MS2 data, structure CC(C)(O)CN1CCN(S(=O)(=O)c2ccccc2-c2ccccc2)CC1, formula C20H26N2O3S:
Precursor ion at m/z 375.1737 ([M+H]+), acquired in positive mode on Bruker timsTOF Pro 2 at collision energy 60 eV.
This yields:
(70.0659) 9 = C4H8N+, (82.0655) 4 = C5H8N+, (83.0612) 8 = C4H7N2+, (84.0689) 7 = C4H8N2+, (84.0812) 8 = C5H10N+, (86.0970) 6 = C5H12N+, (96.0813) 10 = C6H10N+, (97.0767) 22 = C5H9N2+, (98.0972) 94 = C6H12N+, (99.0928) 100 = C5H11N2+, (110.0977) 2 = C7H12N+, (112.1131) 19 = C7H14N+, (125.1081) 5 = C7H13N2+, (139.1240) 11 = C8H15N2+, (151.0552) 3 = C12H7+, (152.0630) 14 = C12H8+, (153.0702) 12 = C12H9+, (168.0577) 3
Collision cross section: 187.0
